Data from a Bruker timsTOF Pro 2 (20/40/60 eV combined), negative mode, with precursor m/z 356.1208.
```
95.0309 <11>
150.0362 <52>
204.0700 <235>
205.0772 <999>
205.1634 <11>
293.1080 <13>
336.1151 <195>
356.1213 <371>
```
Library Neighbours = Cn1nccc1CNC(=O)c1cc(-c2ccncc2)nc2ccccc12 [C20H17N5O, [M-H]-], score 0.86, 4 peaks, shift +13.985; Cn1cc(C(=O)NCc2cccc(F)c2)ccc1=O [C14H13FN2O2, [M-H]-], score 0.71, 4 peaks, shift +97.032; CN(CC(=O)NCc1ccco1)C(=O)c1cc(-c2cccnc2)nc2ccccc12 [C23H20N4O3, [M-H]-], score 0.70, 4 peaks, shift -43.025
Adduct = [M-H]-
Candidate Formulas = C22H16FN3O (+0.9 ppm), C14H26ClFNO4P (+2.5 ppm), C22H19N3S (-5.3 ppm), C11H18F3N5O5 (+5.8 ppm); 76 CHNOPSFCl formulas within 10 ppm
Formula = C22H16FN3O
Fragments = 336.1151 C22H14N3O-, 205.0772 C14H9N2-, 150.0362 C8H5FNO-
Smiles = c1(CNC(=O)c2cc(-c3ccncc3)nc3ccccc23)ccccc1F
